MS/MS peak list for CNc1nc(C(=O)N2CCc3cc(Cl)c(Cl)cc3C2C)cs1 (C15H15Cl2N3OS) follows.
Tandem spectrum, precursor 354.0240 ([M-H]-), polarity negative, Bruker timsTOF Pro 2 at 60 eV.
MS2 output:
30-100%: [290.995,97.994 [C3H2N2S-],219.044,122.037,282.964 [C12H7Cl2NOS-],191.049]
5-30%: [192.055,211.006]
